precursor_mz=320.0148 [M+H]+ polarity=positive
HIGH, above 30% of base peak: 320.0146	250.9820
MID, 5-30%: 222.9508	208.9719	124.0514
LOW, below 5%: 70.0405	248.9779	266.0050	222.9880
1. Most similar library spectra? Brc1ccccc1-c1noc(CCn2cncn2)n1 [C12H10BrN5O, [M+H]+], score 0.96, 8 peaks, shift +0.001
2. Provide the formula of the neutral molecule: C12H10BrN5O
3. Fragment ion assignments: 250.9820 C10H8BrN2O+, 222.9508 C8H4BrN2O+, 208.9719 C8H6BrN2+
4. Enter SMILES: c1ccc(Br)cc1-c1noc(CCn2cncn2)n1
5. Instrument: Bruker timsTOF Pro 2
6. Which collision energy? 20 eV
7. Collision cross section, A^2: 169.3
